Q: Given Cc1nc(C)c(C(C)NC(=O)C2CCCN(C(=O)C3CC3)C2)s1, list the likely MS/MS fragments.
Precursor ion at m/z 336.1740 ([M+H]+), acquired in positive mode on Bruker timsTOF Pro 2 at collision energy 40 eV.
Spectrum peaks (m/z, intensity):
84.081:6[C5H10N+] 86.060:5[C4H8NO+] 99.027:16 112.076:6[C6H10NO+] 140.053:100[C7H10NS+] 142.050:6 152.107:6[C9H14NO+] 180.102:5[C10H14NO2+]
CCS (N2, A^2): 172.5
